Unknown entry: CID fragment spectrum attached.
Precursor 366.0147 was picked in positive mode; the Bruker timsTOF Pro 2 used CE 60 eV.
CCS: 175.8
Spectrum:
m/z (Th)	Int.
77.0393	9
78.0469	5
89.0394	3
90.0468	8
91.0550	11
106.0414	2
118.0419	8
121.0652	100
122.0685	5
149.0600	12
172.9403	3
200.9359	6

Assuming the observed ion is [M+H]+, M is 366.0147 - 1.0073 = 365.0074 Da.
Elemental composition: C16H13BrFNO3, +3.1 ppm, RDBE 10.
Top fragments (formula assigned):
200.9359 C7H3BrFO+, loss of C9H11NO2
149.0600 C9H9O2+, loss of C7H5BrFNO
121.0652 C8H9O+, loss of C8H5BrFNO2
90.0468 C7H6+, loss of C9H8BrFNO3
78.0469 C6H6+, loss of C10H8BrFNO3
In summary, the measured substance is COC(=O)c1ccc(CNC(=O)c2ccc(F)cc2Br)cc1, of composition C16H13BrFNO3.
